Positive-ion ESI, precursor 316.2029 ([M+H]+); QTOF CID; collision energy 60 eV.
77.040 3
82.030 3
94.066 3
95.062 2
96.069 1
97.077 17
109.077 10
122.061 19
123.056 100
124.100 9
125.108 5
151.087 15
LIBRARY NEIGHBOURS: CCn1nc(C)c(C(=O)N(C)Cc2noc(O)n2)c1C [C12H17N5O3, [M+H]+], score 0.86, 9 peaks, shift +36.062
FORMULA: C18H25N3O2
FRAGMENTS: 151.087 C8H11N2O+; 123.056 C6H7N2O+; 122.061 C7H8NO+; 109.077 C6H9N2+; 97.077 C5H9N2+
GROUPS: amide, benzene ring, pyrazole
SMILES: CCn1nc(C)c(C(=O)Nc2ccc(OC(C)C)cc2C)c1C
